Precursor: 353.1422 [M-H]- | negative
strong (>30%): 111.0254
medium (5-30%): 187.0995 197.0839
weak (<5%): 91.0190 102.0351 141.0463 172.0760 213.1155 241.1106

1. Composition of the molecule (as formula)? C19H19FN4O2
2. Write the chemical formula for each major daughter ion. 111.0254 C6H4FO-, 102.0351 C7H4N-
3. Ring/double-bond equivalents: 12
4. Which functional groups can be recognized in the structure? amide; benzene ring; aryl fluoride
5. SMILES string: CCc1nc(-c2ccccc2NC(=O)C(C)Oc2ccccc2F)n[nH]1
6. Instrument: Orbitrap ID-X
7. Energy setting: NCE 60%
